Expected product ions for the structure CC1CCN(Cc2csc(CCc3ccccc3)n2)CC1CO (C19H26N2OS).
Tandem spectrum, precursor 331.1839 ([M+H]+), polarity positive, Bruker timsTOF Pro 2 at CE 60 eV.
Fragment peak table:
70.995 / 999, 168.081 / 770, 91.055 / 492, 202.070 / 447, 132.081 / 438
128.063 / 368, 105.070 / 301, 161.043 / 279, 187.045 / 246, 115.055 / 194
167.074 / 136, 156.081 / 93, 141.070 / 90, 117.058 / 80, 110.097 / 77
200.054 / 69
Collision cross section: 173.8
